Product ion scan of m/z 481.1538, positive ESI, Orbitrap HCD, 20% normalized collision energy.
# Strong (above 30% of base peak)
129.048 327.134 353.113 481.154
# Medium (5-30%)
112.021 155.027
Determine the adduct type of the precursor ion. [M+H]+
Elemental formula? C24H24N4O5S
Substructure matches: methoxy, urea, benzene ring, pyridine, thiazole
Candidate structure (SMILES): COc1cc(Oc2ccnc3cc(OC)c(OC)cc23)ccc1NC(=O)NC(C)c1nccs1
